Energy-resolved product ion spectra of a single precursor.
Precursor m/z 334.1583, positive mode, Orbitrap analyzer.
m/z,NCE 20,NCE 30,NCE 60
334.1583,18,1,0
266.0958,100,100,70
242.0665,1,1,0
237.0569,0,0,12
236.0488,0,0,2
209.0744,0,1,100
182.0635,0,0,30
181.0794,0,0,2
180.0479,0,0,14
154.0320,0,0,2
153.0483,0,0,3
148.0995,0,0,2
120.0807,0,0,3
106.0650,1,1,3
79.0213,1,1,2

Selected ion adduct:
[M+H]+
Exercise: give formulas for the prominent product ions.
266.0958 C12H16N3O2S+, 237.0569 C10H11N3O2S+
Give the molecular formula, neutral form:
C17H23N3O2S
Can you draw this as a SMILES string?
CCCc1cnc2c(c1SC1CCCC1)c(=O)n(C)c(=O)n2C
